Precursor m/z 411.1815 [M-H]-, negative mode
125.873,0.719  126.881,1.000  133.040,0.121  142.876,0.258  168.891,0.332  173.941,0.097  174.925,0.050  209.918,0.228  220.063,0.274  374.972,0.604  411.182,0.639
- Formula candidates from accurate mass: C16H30ClFN4O5 (-0.2 ppm), C12H26ClF5N8 (-0.3 ppm), C22H30F2O3S (+1.0 ppm), C17H34ClFN4S2 (-2.3 ppm), C25H24N4O2 (-2.8 ppm); 55 CHNOPSFCl formulas within 5 ppm
- Which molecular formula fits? C25H24N4O2
- Which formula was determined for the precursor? C25H23N4O2-
- Rings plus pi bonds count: 16
- Propose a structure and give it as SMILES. CC(C)Cn1c(=O)c(-c2ccc(C(=O)NCc3ccncc3)cc2)nc2ccccc21
- Compound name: 4-[4-(2-METHYLPROPYL)-3-OXO-3,4-DIHYDROQUINOXALIN-2-YL]-N-[(PYRIDIN-4-YL)METHYL]BENZAMIDE
- Which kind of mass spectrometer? Orbitrap ID-X, MSn scans merged into one pseudo-MS2
- Energy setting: merged NCE 20/40/45/60
